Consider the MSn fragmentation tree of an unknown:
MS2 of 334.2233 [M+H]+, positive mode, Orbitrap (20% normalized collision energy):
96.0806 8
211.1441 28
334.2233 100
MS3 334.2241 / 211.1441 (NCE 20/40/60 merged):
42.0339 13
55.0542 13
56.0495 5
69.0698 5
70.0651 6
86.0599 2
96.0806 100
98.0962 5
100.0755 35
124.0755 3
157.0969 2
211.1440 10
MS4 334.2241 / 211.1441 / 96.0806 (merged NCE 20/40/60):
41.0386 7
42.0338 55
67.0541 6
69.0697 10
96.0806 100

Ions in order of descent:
C17H28N5O2+, minus C6H9N3 gives C11H19N2O2+, minus C5H9NO2 gives C6H10N+
Formula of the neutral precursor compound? C17H27N5O2
Top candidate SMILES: Cc1cc(N(C)C2CCN(CC(=O)N3CCOCC3)CC2)ncn1
Name: 2-{4-[methyl(6-methylpyrimidin-4-yl)amino]piperidin-1-yl}-1-(morpholin-4-yl)ethan-1-one
